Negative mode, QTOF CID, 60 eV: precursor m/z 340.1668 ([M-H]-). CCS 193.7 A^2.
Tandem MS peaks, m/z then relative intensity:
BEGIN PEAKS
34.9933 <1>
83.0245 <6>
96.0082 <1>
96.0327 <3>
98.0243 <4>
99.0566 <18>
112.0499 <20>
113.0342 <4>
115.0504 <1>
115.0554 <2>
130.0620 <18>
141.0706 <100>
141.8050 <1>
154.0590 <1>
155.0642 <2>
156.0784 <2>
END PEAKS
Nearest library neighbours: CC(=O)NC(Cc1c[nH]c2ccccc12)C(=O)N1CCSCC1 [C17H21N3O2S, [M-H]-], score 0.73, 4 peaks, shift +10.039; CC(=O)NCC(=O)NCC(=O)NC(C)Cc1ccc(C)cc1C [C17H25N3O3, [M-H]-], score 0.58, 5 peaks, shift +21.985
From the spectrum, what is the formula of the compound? C19H23N3O3
Ion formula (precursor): C19H22N3O3-
Peak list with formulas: 141.0706 C11H9-; 112.0499 C4H6N3O-; 99.0566 C4H7N2O-
Substructures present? amide, benzene ring
Substance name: 2-acetamido-N-({[1-(naphthalen-2-yl)propan-2-yl]carbamoyl}methyl)acetamide
Resolved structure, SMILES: CC(Cc1ccc2ccccc2c1)NC(=O)CNC(=O)CNC(C)=O
